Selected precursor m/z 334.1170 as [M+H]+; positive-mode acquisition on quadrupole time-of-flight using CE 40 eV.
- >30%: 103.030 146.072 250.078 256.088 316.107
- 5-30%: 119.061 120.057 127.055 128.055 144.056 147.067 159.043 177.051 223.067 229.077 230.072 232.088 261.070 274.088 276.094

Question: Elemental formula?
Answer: C17H14F3N3O
Question: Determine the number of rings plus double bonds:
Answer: 11
Question: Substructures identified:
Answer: aniline nitrogen, nitrile, benzene ring, pyridine, morpholine, trifluoromethyl
Question: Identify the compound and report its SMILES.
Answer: N#Cc1cccc(N2CCOC(c3ccccc3C(F)(F)F)C2)n1
